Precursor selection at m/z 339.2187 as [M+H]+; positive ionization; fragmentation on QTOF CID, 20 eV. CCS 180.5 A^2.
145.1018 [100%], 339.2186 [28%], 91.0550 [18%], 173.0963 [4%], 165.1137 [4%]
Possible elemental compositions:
C17H27FN4O2 (-1.1 ppm), C20H26N4O (+2.3 ppm), C19H31ClN2O (-3.2 ppm), C10H24F2N10O (+3.4 ppm), C14H31ClN4O3 (+8.7 ppm); 24 CHNOPSFCl formulas within 10 ppm
What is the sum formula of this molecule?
C20H26N4O
Q: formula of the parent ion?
C20H27N4O+
Interpreted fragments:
173.0963 C12H13O+, 165.1137 C8H13N4+, 145.1018 C11H13+, 91.0550 C7H7+
Identify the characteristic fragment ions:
91.0550 = benzyl/tropylium
Degree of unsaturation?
10
Compound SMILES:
Cn1cc(N2CCN(C(=O)C3(Cc4ccccc4)CCC3)CC2)cn1
